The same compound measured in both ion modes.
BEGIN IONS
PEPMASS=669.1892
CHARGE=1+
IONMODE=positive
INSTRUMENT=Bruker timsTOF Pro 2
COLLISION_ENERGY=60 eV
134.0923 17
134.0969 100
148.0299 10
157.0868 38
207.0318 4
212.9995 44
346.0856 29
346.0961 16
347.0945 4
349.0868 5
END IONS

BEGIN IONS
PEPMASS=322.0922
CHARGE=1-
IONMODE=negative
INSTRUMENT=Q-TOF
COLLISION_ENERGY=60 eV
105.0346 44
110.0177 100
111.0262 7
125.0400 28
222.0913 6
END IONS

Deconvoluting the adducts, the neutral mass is 323.1000 from 669.1892 as [2M+Na]+; 323.0995 from 322.0922 as [M-H]-.
1. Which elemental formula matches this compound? C16H18FNO3S
2. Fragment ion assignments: from the [2M+Na]+ precursor, 134.0969 C9H12N+
3. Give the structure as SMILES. COc1ccc(S(=O)(=O)Nc2c(C)cc(C)cc2C)c(F)c1
